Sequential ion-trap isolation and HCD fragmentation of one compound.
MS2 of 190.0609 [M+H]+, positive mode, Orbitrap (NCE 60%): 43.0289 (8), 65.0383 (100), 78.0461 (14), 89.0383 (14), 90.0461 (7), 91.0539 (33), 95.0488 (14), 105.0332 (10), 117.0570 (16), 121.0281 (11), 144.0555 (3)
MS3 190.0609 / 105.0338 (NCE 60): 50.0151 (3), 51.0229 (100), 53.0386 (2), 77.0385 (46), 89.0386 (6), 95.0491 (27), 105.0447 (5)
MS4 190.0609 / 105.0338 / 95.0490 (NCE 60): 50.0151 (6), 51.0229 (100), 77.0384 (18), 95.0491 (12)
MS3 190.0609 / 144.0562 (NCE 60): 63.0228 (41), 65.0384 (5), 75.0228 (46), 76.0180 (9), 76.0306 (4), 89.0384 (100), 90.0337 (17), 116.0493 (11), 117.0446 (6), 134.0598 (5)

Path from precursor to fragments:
C9H8N3O2+, minus C2H3N3O gives C7H5O+
C9H8N3O2+, minus CH2O2 gives C8H6N3+
- So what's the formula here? C9H7N3O2
- Any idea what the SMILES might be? OC(=O)c1cccc(-n2ccnn2)c1
- Substance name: 3-(1H-1,2,3-triazol-1-yl)benzoic acid
